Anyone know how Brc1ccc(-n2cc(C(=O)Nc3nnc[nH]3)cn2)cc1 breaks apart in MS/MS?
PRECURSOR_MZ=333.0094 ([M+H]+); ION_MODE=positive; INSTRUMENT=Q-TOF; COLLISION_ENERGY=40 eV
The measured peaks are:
strong (>30%): 248.9664
medium (5-30%): 170.0483 142.0532
weak (<5%): 221.9557 220.9710 193.9608 181.9606
CCS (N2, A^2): 175.2
